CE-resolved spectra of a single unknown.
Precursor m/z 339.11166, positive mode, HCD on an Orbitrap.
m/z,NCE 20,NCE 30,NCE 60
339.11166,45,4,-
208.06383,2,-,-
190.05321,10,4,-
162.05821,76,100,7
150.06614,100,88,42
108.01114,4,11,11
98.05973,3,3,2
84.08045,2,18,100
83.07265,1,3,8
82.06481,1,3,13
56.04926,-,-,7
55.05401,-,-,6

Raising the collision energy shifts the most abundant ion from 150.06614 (C7H8N3O+) to 84.08045 (C5H10N+).
Q: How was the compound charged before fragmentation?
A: [M+H]+
Q: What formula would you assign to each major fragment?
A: 162.05821 C6H12NO2S+; 150.06614 C7H8N3O+; 108.01114 C2H6NO2S+; 84.08045 C5H10N+; 82.06481 C5H8N+
Q: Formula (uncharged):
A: C14H18N4O4S
Q: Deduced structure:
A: Cc1ccc(-c2noc(C3CCN(S(C)(=O)=O)CC3)n2)c(=O)[nH]1
